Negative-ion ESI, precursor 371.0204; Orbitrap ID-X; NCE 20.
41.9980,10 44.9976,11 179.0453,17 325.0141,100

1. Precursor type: [M+HCOO]-
2. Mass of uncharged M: 326.0225
3. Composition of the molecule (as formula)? C14H12Cl2N2O3
4. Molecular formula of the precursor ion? C15H13Cl2N2O5-
5. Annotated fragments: 325.0141 C14H11Cl2N2O3-; 41.9980 CNO-
6. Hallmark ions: 41.9980 = cyanate
7. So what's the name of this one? N-(2-{[(2,4-dichlorophenyl)carbonyl]amino}ethyl)furan-2-carboxamide
8. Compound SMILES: O=C(NCCNC(=O)c1ccc(Cl)cc1Cl)c1ccco1
